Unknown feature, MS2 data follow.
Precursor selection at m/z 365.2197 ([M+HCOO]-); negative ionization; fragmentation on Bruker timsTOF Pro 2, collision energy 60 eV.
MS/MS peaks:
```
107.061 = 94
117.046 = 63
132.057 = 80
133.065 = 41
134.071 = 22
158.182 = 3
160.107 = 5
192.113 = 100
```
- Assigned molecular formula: C17H28N4O2
- In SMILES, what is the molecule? CC(C)(C)CNC(=O)CN1CCc2nc[nH]c2C12CCOCC2
